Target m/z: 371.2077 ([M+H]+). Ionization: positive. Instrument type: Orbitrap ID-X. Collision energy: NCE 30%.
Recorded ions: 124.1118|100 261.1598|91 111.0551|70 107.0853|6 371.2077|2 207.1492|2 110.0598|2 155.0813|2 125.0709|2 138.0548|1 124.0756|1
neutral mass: 370.2005
candidate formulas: C20H26N4O3 (-0.2 ppm), C19H34Cl2F2 (-0.4 ppm), C14H32Cl2N6O (-2.8 ppm), C13H23FN10O2 (+4.0 ppm); 27 CHNOPSFCl formulas within 5 ppm
formula: C20H26N4O3
rdbe: 10
smiles: Cc1cnc(OCC23CCCC2CN(C(=O)Cc2c(C)noc2C)C3)nc1
